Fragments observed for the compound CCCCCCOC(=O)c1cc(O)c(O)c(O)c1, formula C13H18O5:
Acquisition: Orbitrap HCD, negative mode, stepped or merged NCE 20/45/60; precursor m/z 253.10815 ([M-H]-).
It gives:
- 78.01070 : 4.1 (C5H2O-)
- 111.00839 : 3.1
- 124.01624 : 37.4 (C6H4O3-)
- 125.02405 : 18.8 (C6H5O3-)
- 136.98770 : 2.3
- 139.00336 : 3.7 (C6H3O4-)
- 140.01116 : 5.5 (C6H4O4-)
- 168.00602 : 2.0 (C7H4O5-)
- 169.01392 : 6.1 (C7H5O5-)
- 253.10727 : 100.0 (C13H17O5-)
